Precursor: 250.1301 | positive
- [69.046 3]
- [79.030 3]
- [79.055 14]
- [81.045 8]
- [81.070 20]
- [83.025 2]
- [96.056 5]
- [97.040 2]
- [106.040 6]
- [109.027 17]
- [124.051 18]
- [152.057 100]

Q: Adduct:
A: [M+H]+
Q: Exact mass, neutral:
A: 249.1226
Q: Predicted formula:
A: C11H15N5O2
Q: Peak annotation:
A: 152.057 C5H6N5O+, 81.070 C6H9+, 79.055 C6H7+
Q: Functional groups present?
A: alcohol, pyrimidine
Q: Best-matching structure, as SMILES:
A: c12nnn(C)c1ncn(CC1(O)CCCC1)c2=O
Q: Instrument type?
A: Bruker timsTOF Pro 2
Q: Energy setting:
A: 40 eV
Q: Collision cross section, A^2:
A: 154.2
